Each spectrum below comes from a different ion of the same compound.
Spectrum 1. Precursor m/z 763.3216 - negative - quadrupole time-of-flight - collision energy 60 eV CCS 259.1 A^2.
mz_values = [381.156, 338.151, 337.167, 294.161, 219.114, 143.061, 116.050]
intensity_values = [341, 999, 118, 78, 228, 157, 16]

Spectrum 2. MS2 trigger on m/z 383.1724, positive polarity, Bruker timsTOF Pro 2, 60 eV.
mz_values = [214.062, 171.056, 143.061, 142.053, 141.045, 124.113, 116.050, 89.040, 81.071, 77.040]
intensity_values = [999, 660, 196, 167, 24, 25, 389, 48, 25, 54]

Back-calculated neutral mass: 382.1644 from 763.3216 as [2M-H]-, 382.1651 from 383.1724 as [M+H]+.
Question: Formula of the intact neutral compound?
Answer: C20H22N4O4
Question: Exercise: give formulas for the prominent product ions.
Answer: from the [M+H]+ precursor, 214.062 C11H8N3O2+, 171.056 C10H7N2O+, 143.061 C9H7N2+, 142.053 C9H6N2+, 77.040 C6H5+
Question: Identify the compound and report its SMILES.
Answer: NC(=O)c1cc(C(=O)N2C(C(=O)O)CC3CCCCC32)nn1-c1ccccc1
